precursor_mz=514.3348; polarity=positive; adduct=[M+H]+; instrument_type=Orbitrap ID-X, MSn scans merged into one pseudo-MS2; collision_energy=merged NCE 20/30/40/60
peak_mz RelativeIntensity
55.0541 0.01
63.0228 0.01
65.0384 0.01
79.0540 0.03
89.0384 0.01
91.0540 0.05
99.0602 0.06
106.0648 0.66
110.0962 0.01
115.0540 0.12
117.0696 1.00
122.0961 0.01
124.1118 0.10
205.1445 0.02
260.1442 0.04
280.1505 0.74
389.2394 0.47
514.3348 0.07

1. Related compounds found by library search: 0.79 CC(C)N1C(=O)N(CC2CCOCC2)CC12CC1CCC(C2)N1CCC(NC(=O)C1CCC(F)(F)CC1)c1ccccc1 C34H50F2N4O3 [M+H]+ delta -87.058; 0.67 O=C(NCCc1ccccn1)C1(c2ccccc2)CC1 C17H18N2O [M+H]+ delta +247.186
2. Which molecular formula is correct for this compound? C29H41F2N5O
3. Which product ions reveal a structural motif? 91.0540 = benzyl/tropylium
4. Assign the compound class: Alkaloids and derivatives > Tropane alkaloids
5. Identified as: Maraviroc
6. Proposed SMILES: FC1(F)CCC(C(=O)NC(CCN2C3CCC2CC(n2c(C)nnc2C(C)C)C3)c2ccccc2)CC1
